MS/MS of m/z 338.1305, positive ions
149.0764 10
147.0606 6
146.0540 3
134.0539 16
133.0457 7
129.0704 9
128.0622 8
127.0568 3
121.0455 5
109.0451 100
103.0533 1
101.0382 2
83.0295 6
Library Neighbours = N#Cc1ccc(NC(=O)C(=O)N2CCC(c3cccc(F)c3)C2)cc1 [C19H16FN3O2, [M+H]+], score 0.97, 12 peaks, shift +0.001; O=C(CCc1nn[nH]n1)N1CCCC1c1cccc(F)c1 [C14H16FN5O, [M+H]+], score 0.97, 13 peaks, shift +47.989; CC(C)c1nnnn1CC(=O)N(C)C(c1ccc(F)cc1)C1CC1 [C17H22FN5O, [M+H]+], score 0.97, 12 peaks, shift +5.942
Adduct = [M+H]+
Formula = C19H16FN3O2
Rdbe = 13
Smiles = N#Cc1cccc(NC(=O)C(=O)N2CCC(c3cccc(F)c3)C2)c1
Instrument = Bruker timsTOF Pro 2
Collision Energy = 60 eV
Ccs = 186.8
